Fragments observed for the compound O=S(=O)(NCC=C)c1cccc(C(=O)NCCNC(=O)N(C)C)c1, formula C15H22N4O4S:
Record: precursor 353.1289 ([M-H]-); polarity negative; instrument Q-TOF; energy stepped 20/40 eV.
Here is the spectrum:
**Strong (above 30% of base peak)** 308.0702
**Medium (5-30%)** 265.0667	265.0782	353.1275
CCS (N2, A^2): 190.7
